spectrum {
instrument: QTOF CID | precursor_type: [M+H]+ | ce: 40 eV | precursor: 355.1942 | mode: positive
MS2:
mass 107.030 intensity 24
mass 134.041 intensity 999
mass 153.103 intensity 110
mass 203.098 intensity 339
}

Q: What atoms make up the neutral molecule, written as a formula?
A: C20H23FN4O
Q: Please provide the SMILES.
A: CN(C)Cc1cc(OC2CCN(Cc3cccc(C#N)c3F)C2)ccn1
